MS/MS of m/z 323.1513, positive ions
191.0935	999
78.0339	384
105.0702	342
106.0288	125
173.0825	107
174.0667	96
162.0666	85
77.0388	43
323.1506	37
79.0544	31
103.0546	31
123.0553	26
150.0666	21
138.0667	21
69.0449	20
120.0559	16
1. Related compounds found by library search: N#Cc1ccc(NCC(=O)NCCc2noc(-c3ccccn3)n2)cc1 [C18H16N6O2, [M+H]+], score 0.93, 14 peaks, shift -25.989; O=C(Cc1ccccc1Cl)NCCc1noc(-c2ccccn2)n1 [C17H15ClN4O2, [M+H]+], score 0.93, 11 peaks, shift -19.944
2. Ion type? [M+H]+
3. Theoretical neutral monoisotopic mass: 322.1430
4. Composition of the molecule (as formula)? C18H18N4O2
5. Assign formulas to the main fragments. 191.0935 C9H11N4O+; 105.0702 C8H9+; 78.0339 C5H4N+
6. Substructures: amide, benzene ring, pyridine
7. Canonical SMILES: c1(CCNC(=O)Cc2cccc(C)c2)noc(-c2ccccn2)n1
8. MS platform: Bruker timsTOF Pro 2
9. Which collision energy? 20/40/60 eV combined
10. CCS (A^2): 168.8
